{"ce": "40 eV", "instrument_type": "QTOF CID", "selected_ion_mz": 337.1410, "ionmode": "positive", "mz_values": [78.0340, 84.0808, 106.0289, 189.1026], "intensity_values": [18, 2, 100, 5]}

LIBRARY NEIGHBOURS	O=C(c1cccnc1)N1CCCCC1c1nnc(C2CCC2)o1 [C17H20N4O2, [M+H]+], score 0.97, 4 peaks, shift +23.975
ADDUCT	[M+H]+
FORMULA	C17H16N6O2
PRECURSOR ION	C17H17N6O2+
FRAGMENTS	189.1026 C11H13N2O+; 106.0289 C6H4NO+; 78.0340 C5H4N+
GROUPS	amide; pyridine; piperidine; pyrimidine
SMILES	N1(C(=O)c2cccnc2)CCCCC1c1nc(-c2ncccn2)no1
